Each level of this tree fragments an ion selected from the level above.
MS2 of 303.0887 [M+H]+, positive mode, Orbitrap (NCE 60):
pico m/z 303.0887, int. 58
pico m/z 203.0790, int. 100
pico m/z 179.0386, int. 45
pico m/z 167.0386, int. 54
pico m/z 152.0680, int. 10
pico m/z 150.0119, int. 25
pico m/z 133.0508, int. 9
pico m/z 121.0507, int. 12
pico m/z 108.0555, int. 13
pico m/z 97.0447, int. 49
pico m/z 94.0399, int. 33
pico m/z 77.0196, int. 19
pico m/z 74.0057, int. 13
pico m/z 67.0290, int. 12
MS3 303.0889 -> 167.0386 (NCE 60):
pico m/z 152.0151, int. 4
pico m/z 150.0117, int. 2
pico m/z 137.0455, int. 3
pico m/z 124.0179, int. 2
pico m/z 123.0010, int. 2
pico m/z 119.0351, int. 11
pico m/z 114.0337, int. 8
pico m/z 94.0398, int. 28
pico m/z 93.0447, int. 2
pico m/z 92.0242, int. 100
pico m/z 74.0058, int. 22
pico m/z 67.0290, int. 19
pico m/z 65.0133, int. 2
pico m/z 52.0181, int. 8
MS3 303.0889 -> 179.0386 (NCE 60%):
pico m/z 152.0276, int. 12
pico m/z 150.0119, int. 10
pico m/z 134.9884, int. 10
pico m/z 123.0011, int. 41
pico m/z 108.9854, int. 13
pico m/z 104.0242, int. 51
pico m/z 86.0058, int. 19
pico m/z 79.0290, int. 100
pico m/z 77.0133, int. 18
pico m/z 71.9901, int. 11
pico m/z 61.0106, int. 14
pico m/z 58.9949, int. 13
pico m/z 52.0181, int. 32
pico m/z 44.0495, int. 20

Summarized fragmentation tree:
C12H14F3N4S+ -(C6H7F3)-> C6H7N4S+
C12H14F3N4S+ -(C5H7F3)-> C7H7N4S+
- Identify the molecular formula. C12H13F3N4S
- Deduced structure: CSc1ncc(C#N)c(N2CCC(C(F)(F)F)CC2)n1
